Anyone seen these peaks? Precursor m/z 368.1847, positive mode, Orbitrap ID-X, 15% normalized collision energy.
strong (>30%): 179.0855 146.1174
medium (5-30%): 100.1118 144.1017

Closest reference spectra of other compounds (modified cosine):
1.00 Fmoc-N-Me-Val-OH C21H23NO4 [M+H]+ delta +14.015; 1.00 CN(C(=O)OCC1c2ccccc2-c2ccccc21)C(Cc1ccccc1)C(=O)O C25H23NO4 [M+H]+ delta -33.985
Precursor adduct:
[M+H]+
Formula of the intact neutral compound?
C22H25NO4
Fragment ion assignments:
179.0855 C14H11+, 146.1174 C7H16NO2+, 144.1017 C7H14NO2+, 100.1118 C6H14N+
Which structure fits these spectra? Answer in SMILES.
CCC(C)C(C(=O)O)N(C)C(=O)OCC1c2ccccc2-c2ccccc21
Proper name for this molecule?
Fmoc-N-Me-Ile-OH
